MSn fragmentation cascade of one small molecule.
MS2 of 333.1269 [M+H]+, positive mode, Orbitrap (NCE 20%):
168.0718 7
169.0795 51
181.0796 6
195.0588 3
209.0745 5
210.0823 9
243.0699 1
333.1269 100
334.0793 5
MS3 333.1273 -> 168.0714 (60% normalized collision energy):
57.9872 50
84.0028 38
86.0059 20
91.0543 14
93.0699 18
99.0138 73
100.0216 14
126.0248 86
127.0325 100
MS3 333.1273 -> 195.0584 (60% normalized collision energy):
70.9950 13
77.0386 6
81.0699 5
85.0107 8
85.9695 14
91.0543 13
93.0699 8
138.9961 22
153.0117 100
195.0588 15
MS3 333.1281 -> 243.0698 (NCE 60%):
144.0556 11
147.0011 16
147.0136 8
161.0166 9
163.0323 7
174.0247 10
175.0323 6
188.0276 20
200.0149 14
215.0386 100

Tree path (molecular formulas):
C17H21N2O3S+ -(C9H9O3)-> C8H12N2S+
C17H21N2O3S+ -(C8H10O2)-> C9H11N2OS+
So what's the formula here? C17H20N2O3S. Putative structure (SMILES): COc1ccc(OCC(=O)Nc2nc3c(s2)CC(C)CC3)cc1.
